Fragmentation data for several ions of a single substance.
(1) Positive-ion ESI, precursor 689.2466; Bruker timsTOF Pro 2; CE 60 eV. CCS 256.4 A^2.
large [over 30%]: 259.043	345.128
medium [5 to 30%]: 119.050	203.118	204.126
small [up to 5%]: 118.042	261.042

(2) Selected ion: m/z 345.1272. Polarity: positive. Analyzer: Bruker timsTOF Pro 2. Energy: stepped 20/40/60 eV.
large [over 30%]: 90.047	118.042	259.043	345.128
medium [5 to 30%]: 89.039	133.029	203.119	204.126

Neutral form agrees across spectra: 344.1197 from 689.2466 as [2M+H]+; 344.1199 from 345.1272 as [M+H]+.
Question: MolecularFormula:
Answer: C18H20N2O3S
Question: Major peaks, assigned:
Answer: from the [M+H]+ precursor, 259.043 C14H11O3S+, 203.119 C12H15N2O+, 118.042 C8H6O+, 90.047 C7H6+, 89.039 C7H5+
Question: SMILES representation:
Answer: NC1CCN(C(=O)c2cccc(CS(=O)(=O)c3ccccc3)c2)C1
